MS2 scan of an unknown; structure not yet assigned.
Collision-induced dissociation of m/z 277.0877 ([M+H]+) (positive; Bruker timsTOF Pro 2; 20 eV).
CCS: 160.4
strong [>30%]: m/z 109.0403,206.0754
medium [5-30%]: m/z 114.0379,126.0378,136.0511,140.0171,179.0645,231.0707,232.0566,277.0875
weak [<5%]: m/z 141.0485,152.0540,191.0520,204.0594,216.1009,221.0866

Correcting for [M+H]+, the parent compound comes out at 277.0877 - 1.0073 = 276.0804 Da.
Note: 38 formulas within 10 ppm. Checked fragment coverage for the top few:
C8H13FN6O2S -0.2 ppm, 87%
C9H17N4O2PS -2.0 ppm, 92%
C10H17ClN4OS -2.7 ppm, 72%
C11H12N6OS +4.0 ppm, 94%
Rather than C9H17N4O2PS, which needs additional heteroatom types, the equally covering C11H12N6OS is selected (+4.0 ppm, RDBE 9).
Assigned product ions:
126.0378 C6H8NS+, loss of C5H5N5O
114.0379 C5H8NS+, loss of C6H5N5O
Annotated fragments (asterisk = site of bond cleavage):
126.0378 *Cc1nc(C)c(C)s1
114.0379 *c1nc(C)c(C)s1
The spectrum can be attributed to 3-[(4,5-dimethyl-1,3-thiazol-2-yl)methyl]-7-methyl-3H,4H,7H-pyrazolo[3,4-d][1,2,3]triazin-4-one, C11H12N6OS, Cc1nc(Cn2nnc3c(cnn3C)c2=O)sc1C.
